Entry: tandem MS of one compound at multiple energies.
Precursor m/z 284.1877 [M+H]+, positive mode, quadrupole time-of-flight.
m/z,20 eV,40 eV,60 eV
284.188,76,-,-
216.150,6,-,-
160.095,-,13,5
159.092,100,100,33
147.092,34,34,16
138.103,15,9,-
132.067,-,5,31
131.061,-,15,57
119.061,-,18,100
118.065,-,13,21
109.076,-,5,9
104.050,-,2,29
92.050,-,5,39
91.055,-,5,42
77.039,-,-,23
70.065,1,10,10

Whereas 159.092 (C10H11N2+) is the most intense fragment under gentle conditions, 119.061 (C7H7N2+) prevails under harsh ones.
{"fragments": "159.092 C10H11N2+, 147.092 C9H11N2+, 138.103 C7H12N3+, 132.067 C8H8N2+, 131.061 C8H7N2+, 119.061 C7H7N2+, 92.050 C6H6N+, 77.039 C6H5+", "formula": "C16H21N5", "smiles": "CCn1c(CNC(C)Cn2cccn2)nc2ccccc21"}
